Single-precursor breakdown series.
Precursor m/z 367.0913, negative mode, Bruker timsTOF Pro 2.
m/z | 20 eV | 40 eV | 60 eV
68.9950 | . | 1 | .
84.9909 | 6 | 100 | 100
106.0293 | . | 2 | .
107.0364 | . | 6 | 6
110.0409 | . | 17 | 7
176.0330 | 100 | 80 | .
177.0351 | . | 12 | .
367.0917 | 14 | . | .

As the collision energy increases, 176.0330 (C7H5F3NO-) gives way to 84.9909 (CF3O-) as the dominant ion.
What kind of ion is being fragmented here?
[M-H]-
Which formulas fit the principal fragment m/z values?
176.0330 C7H5F3NO-; 84.9909 CF3O-
Molecular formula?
C17H15F3N2O4
Structure, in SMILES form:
O=C(NCCc1ccc2c(c1)OCO2)Nc1ccc(OC(F)(F)F)cc1
